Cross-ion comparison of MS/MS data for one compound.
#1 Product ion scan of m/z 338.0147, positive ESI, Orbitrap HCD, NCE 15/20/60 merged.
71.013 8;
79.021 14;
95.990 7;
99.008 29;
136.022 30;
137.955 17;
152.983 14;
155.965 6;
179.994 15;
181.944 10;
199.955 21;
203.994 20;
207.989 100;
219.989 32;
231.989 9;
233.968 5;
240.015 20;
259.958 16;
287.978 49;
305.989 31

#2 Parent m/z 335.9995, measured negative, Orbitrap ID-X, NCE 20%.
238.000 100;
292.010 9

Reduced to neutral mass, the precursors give 337.0074 from 338.0147 as [M+H]+, 337.0068 from 335.9995 as [M-H]-.
{"formula": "C14H11NO5S2", "fragments": "from the [M-H]- precursor, 292.010 C13H10NO3S2-; 238.000 C10H8NO2S2-", "smiles": "C(=CC(=O)Nc1cc(-c2cccs2)sc1C(=O)OC)C(=O)O"}
